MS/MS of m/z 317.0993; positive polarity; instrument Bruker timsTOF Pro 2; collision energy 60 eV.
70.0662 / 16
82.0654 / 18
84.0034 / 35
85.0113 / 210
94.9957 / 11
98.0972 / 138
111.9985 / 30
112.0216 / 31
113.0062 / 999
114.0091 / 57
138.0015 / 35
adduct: [M+H]+
formula: C13H20N2O3S2
fragments: 138.0015 C6H4NOS+, 112.0216 C5H6NS+, 98.0972 C6H12N+, 85.0113 C4H5S+, 84.0034 C4H4S+
groups: amide, sulfone, secondary amine, piperidine, thiophene
smiles: CC1NCCCC1C(=O)NCc1ccc(S(C)(=O)=O)s1
